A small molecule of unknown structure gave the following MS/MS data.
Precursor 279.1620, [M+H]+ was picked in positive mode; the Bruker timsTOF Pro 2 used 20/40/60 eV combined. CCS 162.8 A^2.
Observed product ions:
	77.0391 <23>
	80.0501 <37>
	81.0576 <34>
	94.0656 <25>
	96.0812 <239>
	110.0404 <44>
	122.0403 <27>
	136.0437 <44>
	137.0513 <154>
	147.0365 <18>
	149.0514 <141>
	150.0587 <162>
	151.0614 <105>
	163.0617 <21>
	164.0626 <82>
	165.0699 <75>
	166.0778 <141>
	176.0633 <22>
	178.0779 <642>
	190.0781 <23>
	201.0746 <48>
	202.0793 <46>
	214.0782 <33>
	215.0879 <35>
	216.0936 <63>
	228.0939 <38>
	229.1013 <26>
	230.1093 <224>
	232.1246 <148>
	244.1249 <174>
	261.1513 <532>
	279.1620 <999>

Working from [M+H]+: M = 279.1620 - 1.0073 = 278.1547 Da.
We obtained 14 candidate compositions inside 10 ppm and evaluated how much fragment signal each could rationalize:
C14H19FN4O +1.6 ppm, 79%
C7H16F2N10 +7.1 ppm, 52%
C9H22N6O2S +8.0 ppm, 48%
m/z 261.1513: C14H18FN4+ (C14H19FN4O); unassigned (C7H16F2N10).
Formula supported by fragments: C14H19FN4O, +1.6 ppm, RDBE 7.
With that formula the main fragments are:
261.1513 C14H18FN4+, loss of water (H2O)
244.1249 C14H15FN3+, loss of H5NO
230.1093 C13H13FN3+, loss of CH7NO
178.0779 C9H9FN3+, loss of C5H11NO
96.0812 C6H10N+, loss of C8H10FN3O
Spectrum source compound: Cn1c(N2CCC(O)(CN)CC2)nc2ccc(F)cc21, C14H19FN4O.
